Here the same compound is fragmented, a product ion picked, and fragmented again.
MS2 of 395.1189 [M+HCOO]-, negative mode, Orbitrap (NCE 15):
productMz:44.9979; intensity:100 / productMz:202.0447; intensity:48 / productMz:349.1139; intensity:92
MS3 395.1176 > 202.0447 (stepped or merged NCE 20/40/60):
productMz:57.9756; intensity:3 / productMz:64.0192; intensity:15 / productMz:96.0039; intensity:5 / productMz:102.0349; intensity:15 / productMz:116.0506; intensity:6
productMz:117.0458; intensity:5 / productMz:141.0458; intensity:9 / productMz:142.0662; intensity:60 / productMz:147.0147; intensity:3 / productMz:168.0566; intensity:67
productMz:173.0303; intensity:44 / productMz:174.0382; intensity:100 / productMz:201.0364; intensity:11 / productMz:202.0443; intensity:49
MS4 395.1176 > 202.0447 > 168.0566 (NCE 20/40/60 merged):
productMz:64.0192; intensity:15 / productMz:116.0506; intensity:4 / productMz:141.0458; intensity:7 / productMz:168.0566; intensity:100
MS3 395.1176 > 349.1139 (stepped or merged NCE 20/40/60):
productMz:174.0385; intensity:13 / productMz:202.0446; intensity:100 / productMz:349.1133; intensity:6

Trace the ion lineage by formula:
C20H19N4O3S- -(C10H11NO3)-> C10H8N3S- -(H2S)-> C10H6N3-
C20H19N4O3S- -(CH2O2)-> C19H17N4OS-
Elemental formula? C19H18N4OS
Structure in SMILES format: Cc1ccc(CNC(=O)CSc2ccc(-c3ccncc3)nn2)cc1
